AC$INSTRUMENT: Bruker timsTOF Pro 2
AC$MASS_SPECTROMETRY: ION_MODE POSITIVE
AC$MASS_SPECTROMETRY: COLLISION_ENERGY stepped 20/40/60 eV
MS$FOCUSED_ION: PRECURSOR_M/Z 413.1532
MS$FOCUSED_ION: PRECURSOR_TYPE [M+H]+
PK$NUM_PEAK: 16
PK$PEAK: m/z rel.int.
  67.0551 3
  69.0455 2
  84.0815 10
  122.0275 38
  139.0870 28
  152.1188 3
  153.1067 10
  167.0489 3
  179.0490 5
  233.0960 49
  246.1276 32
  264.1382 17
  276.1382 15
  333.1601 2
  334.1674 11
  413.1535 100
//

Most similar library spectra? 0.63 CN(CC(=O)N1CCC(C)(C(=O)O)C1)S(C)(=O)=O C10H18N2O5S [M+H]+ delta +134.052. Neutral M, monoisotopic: 412.1450. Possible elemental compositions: C14H28N4O6S2 (+2.2 ppm), C14H29ClN6O2S2 (-5.5 ppm), C12H25ClF4N6OS (+5.8 ppm), C16H22FN6O4P (+8.5 ppm); 175 CHNOPSFCl formulas within 10 ppm. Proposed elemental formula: C14H28N4O6S2. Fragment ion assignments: 334.1674 C13H26N4O4S+, 276.1382 C11H22N3O3S+, 264.1382 C10H22N3O3S+, 246.1276 C10H20N3O2S+, 233.0960 C9H17N2O3S+, 139.0870 C7H11N2O+, 122.0275 C3H8NO2S+, 84.0815 C5H10N+. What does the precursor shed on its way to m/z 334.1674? CH3O2S. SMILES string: CCS(=O)(=O)NCC(=O)N1CCCC1CN(C)C(=O)CN(C)S(C)(=O)=O.
